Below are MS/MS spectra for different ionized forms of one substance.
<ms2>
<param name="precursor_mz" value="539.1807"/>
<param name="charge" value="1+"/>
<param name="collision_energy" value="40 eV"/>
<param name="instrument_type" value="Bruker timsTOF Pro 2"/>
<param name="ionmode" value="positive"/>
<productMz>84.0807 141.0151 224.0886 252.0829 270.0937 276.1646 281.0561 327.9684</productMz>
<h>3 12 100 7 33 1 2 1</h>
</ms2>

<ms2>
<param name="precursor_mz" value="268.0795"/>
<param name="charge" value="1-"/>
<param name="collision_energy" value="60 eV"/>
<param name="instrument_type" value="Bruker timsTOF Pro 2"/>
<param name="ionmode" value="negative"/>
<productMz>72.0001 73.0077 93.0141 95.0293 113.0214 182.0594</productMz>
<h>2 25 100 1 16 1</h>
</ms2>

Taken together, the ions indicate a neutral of 269.0867 from 539.1807 as [2M+H]+, 269.0868 from 268.0795 as [M-H]-.
Formula	C13H13F2NO3
Fragments	from the [2M+H]+ precursor, 270.0937 C13H14F2NO3+, 252.0829 C13H12F2NO2+, 224.0886 C12H12F2NO+, 141.0151 C7H3F2O+, 84.0807 C5H10N+
Smiles	N1(C(=O)c2cc(F)ccc2F)CCCCC1C(=O)O
